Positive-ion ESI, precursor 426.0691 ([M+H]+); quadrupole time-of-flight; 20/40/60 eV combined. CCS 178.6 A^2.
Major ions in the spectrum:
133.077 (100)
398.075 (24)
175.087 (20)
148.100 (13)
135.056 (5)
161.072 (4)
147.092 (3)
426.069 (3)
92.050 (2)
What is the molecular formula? C18H17ClFN3O4S. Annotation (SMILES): O=C(C)Nc1cc(F)c(S(=O)(=O)N2c3ccccc3NC(=O)C2(C)C)cc1Cl. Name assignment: N-{2-chloro-4-[(2,2-dimethyl-3-oxo-1,2,3,4-tetrahydroquinoxalin-1-yl)sulfonyl]-5-fluorophenyl}acetamide.
